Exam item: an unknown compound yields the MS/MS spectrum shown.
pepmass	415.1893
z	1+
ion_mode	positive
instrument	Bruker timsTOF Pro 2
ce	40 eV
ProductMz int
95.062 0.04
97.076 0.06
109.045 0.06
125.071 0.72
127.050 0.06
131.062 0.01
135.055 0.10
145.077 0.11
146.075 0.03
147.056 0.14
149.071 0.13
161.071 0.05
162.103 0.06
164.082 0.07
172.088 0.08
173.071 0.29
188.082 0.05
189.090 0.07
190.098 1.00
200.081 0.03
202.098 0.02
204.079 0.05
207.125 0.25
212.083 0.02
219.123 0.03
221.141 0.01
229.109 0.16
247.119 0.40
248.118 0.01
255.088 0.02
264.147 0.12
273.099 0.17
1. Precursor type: [M+H]+
2. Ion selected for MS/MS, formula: C20H24FN6O3+
3. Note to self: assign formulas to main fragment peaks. 247.119 C12H15N4O2+; 190.098 C10H12N3O+; 125.071 C6H9N2O+
4. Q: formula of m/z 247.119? C12H15N4O2+
5. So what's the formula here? C20H23FN6O3
6. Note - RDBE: 12
7. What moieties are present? amide, urea, benzene ring, pyridine, piperazine, aryl fluoride
8. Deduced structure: NC(=O)c1cccnc1N1CCN(C(=O)CNC(=O)NCc2ccc(F)cc2)CC1
